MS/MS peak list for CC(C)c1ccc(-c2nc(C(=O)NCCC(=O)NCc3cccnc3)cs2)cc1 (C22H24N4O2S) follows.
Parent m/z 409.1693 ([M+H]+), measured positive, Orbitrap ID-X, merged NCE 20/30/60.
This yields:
55.0177:7
92.0492:13
109.0759:10
160.0212:6
163.0866:7
202.0683:13
229.0797:6
247.0902:38
248.0739:100
259.0902:44
301.1008:46
409.1687:18
